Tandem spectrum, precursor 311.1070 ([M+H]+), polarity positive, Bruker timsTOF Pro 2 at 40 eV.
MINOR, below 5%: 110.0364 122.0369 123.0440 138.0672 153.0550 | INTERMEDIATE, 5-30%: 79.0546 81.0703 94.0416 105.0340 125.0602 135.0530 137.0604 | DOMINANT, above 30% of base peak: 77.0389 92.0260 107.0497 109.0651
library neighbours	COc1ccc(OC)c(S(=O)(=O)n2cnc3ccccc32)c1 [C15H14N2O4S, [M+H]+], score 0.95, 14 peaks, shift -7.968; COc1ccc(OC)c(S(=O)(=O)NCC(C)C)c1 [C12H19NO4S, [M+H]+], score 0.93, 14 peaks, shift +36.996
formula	C14H18N2O4S
fragments	109.0651 C7H9O+; 107.0497 C7H7O+; 94.0416 C6H6O+; 92.0260 C6H4O+; 77.0389 C6H5+
diagnostic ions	77.0389 = phenyl
smiles	COc1ccc(OC)c(S(=O)(=O)n2ccnc2C(C)C)c1
